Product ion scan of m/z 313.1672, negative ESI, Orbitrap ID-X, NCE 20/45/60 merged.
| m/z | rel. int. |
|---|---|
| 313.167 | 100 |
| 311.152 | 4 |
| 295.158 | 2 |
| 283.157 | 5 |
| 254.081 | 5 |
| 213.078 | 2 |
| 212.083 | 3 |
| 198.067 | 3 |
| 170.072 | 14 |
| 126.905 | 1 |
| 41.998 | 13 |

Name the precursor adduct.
[M-H]-
What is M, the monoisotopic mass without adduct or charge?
314.1743
What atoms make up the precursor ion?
C17H21N4O2-
Q: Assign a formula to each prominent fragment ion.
283.157 C16H19N4O-; 212.083 C12H10N3O-; 170.072 C10H8N3-; 41.998 CNO-
Label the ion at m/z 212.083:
C12H10N3O-
Parent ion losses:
CH2O (formaldehyde) to 283.157
Which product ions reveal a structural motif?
41.998 = cyanate
Which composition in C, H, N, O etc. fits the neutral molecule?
C17H22N4O2
Count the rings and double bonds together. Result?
9
Functional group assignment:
amide, alcohol, aniline nitrogen, benzene ring, pyrimidine
Structure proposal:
N(C(=O)c1cccc(Nc2ncccn2)c1)C(CO)C(C)CC
